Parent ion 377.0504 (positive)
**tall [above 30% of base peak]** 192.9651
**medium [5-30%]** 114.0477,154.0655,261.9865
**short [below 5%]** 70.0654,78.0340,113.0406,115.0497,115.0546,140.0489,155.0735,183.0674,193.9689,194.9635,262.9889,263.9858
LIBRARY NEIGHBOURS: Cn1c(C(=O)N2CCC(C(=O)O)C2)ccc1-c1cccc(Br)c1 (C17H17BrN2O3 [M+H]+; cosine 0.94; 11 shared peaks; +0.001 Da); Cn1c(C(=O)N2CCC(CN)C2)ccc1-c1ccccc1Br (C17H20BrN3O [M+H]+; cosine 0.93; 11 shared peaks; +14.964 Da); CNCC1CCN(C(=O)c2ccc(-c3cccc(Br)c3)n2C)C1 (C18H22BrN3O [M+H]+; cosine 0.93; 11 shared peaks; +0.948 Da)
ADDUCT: [M+H]+
FORMULA: C17H17BrN2O3
SMILES: Cn1c(C(=O)N2CCC(C(=O)O)C2)ccc1-c1ccc(Br)cc1
INSTRUMENT: Bruker timsTOF Pro 2
COLLISION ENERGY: 60 eV
CCS: 183.4
